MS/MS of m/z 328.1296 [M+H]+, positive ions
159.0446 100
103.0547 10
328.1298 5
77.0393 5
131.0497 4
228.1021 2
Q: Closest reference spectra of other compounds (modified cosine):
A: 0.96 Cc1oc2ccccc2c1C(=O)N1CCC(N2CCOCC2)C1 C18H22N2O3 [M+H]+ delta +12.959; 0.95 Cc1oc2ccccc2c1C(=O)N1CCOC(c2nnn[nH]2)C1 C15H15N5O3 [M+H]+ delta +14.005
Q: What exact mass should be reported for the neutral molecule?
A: 327.1219
Q: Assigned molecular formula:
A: C17H17N3O4
Q: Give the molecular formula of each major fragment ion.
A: 159.0446 C10H7O2+; 103.0547 C8H7+; 77.0393 C6H5+
Q: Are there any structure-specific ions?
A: 77.0393 = phenyl
Q: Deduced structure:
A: Cc1oc2ccccc2c1C(=O)NC1COCC1Oc1cn[nH]c1
Q: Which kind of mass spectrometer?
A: Bruker timsTOF Pro 2
Q: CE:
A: 20/40/60 eV combined
Q: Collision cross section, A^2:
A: 170.7
